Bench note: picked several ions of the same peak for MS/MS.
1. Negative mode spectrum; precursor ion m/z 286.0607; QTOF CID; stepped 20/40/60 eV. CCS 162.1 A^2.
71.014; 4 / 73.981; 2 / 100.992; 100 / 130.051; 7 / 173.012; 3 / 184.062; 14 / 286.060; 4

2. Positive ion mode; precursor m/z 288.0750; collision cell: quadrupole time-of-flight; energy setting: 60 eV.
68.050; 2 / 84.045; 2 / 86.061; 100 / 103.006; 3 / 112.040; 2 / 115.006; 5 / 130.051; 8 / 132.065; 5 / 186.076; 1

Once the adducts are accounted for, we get 287.0680 from 286.0607 as [M-H]-, 287.0677 from 288.0750 as [M+H]+.
formula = C11H14ClN3O4
fragments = from the [M+H]+ precursor, 132.065 C5H10NO3+; 130.051 C5H8NO3+; 115.006 C4H4ClN2+; 86.061 C4H8NO+
smiles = O=C(O)C1COCCN1C(=O)CCn1cc(Cl)cn1
name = 4-[3-(4-chloro-1H-pyrazol-1-yl)propanoyl]morpholine-3-carboxylic acid
